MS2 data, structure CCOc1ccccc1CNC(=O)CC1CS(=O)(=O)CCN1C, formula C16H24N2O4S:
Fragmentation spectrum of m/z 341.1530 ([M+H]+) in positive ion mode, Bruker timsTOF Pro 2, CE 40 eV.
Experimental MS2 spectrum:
High | 148.0431 [C5H10NO2S+]
Mid | 135.0807 [C9H11O+]	91.0544 [C7H7+]	107.0857 [C8H11+]	107.0495 [C7H7O+]	150.0399
Low | 83.0728 [C5H9N+]	82.0651 [C5H8N+]	84.0806 [C5H10N+]	120.0116 [C3H6NO2S+]
